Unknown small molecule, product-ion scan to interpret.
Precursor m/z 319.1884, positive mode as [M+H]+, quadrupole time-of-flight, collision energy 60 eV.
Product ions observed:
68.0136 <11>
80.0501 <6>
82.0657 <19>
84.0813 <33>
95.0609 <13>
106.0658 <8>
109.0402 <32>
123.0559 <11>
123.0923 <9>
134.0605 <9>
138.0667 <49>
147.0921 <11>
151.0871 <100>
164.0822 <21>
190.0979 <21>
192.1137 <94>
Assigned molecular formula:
C15H22N6O2
Substructure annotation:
alcohol, aniline nitrogen, piperidine, pyrimidine
What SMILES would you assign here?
CCOc1cc(N2CCCC(n3cc(CO)nn3)C2)nc(C)n1
Putative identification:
{1-[1-(6-ethoxy-2-methylpyrimidin-4-yl)piperidin-3-yl]-1H-1,2,3-triazol-4-yl}methanol
